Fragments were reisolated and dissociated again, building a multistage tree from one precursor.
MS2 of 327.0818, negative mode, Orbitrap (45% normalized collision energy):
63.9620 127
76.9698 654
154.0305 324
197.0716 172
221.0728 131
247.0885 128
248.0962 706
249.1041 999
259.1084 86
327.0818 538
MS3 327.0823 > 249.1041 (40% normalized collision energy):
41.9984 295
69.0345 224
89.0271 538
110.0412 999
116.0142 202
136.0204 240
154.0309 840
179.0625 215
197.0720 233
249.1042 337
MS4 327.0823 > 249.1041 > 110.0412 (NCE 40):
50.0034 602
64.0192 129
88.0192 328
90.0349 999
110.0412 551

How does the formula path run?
C14H16FN2O4S- -(CH2O2S)-> C13H14FN2O2- -(C7H9NO2)-> C6H5FN-
adduct: [M-H]-
formula: C14H17FN2O4S
smiles: CS(=O)(=O)Nc1cc(C(=O)N2CCOCC23CC3)ccc1F
name: N-(2-fluoro-5-{7-oxa-4-azaspiro[2.5]octane-4-carbonyl}phenyl)methanesulfonamide
